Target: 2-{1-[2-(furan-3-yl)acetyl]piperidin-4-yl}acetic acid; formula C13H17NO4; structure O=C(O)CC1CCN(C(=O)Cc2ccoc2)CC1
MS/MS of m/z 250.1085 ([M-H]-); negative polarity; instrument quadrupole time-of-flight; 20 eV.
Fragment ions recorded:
mz: [124.0422, 124.0770, 142.0867, 250.1094]
intensity: [13, 8, 100, 30]
